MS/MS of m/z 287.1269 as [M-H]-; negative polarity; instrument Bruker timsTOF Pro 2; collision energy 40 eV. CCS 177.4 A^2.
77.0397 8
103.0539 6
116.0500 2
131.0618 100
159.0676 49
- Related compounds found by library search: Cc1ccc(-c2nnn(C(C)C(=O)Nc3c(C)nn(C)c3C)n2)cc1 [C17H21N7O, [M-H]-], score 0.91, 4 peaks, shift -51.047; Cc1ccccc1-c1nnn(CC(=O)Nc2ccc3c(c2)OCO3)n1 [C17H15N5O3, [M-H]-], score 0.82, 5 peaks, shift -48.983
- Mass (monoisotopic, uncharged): 288.1335
- Anyone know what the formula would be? C13H16N6O2
- Which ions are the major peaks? 159.0676 C8H7N4-, 77.0397 C6H5-
- Best-matching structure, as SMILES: C(=O)(CCn1nnc(-c2ccccc2C)n1)NC(=O)NC
- State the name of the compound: 3-methyl-1-{3-[5-(2-methylphenyl)-2H-1,2,3,4-tetrazol-2-yl]propanoyl}urea
